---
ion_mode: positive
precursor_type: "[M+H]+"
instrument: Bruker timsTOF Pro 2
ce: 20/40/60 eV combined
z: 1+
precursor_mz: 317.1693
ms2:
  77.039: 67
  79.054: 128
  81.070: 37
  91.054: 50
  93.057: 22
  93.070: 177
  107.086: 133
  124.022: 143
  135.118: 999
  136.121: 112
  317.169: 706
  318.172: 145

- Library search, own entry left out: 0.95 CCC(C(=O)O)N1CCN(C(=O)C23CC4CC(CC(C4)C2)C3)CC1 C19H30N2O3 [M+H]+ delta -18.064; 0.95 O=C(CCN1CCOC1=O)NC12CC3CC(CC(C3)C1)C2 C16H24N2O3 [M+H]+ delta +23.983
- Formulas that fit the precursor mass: C15H22F6 (-1.7 ppm), C18H24N2OS (+3.4 ppm), C11H25FN2O7 (-8.1 ppm); 35 CHNOPSFCl formulas within 10 ppm
- Which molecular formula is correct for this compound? C18H24N2OS
- Top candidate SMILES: C1C2CC3CC(C2)CC1(NC(=O)CSCc1cccnc1)C3
